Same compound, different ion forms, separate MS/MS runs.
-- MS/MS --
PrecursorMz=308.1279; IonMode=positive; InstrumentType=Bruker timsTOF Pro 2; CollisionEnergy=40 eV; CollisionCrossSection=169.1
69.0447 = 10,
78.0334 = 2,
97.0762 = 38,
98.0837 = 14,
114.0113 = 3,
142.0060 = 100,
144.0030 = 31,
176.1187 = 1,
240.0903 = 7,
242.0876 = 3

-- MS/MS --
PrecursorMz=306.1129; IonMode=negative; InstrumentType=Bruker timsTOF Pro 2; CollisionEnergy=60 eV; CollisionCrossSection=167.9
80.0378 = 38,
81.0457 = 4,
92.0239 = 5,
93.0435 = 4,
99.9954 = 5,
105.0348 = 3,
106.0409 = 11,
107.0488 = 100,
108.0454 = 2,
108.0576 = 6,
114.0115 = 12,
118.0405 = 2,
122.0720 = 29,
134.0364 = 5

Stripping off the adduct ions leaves 307.1206 from 308.1279 as [M+H]+, 307.1202 from 306.1129 as [M-H]-.
Molecular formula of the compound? C14H18ClN5O. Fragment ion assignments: from the [M+H]+ precursor, 240.0903 C11H15ClN3O+; 142.0060 C6H5ClNO+; 98.0837 C5H10N2+; 97.0762 C5H9N2+; 69.0447 C3H5N2+. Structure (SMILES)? CN1CCN(C(=O)c2cc(Cl)cn2C)CC1c1ncc[nH]1.
